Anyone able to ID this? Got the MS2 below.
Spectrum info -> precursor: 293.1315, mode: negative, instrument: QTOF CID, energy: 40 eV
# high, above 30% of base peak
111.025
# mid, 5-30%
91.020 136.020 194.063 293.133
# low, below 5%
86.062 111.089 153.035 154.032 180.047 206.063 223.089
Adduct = [M-H]-
Formula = C15H19FN2O3
Smiles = CC(C)C(=O)N1CCC(NC(=O)c2cc(F)ccc2O)C1
